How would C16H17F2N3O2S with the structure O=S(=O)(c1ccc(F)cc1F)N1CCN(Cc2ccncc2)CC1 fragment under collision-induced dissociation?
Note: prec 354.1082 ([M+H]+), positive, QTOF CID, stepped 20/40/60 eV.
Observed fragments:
Mass | RA [%] | assignment
80.049 | 35.0 | C5H6N+
92.050 | 16.5 | C6H6N+
97.076 | 14.7 | C5H9N2+
106.065 | 3.5 | C7H8N+
135.092 | 49.3 | C8H11N2+
177.127 | 7.9 | 
275.066 | 24.2 | C11H13F2N2O2S+
354.109 | 100.0 | C16H18F2N3O2S+
